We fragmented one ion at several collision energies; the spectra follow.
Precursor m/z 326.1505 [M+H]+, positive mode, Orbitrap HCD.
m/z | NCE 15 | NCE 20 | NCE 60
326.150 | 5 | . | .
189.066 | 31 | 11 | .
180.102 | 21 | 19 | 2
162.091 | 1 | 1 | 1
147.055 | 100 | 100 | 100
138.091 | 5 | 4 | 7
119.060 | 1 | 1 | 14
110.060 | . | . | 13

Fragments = 189.066 C10H9N2O2+; 180.102 C10H14NO2+; 147.055 C8H7N2O+; 119.060 C7H7N2+; 110.060 C6H8NO+
Formula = C18H19N3O3
Smiles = CCOc1ccc(NC(=O)CC2Nc3ccccc3NC2=O)cc1
